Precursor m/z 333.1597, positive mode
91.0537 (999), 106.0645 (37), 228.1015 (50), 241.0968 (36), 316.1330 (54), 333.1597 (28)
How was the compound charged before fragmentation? [M+H]+
Best-fit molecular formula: C21H20N2O2
Informative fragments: 91.0537 = benzyl/tropylium
Which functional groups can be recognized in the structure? benzene ring, pyridine
Structural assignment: c1(=O)c(C(C)=NCc2ccccc2)c(O)c2cccc3c2n1CCC3
Instrument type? Orbitrap ID-X
Which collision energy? NCE 45%
